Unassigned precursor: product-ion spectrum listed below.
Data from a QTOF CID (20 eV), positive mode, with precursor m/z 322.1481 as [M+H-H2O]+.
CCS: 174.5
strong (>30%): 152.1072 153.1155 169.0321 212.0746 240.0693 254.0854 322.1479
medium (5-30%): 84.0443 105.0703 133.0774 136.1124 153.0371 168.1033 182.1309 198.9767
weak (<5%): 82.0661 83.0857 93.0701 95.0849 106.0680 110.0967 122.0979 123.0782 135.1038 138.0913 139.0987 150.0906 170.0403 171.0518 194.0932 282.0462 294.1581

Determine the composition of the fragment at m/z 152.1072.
C9H14NO+
Composition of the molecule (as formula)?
C17H25NO4S
Unsaturation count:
6
Functional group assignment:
alcohol; sulfonamide; benzene ring; morpholine
Identify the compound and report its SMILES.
C1CCC(C2COCCN2S(=O)(=O)c2ccc(C)c(C)c2)C1O
